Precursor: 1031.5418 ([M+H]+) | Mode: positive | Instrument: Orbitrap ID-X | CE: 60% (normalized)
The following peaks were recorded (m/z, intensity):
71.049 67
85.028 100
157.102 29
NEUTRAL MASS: 1030.5349
FORMULA: C51H82O21
FRAGMENTS: 85.028 C4H5O2+, 71.049 C4H7O+
NAME: Pseudoprotodioscin
SMILES: CC1=C(CCC(C)COC2OC(CO)C(O)C(O)C2O)OC2CC3C4CC=C5CC(OC6OC(CO)C(OC7OC(C)C(O)C(O)C7O)C(O)C6OC6OC(C)C(O)C(O)C6O)CCC5(C)C4CCC3(C)C12
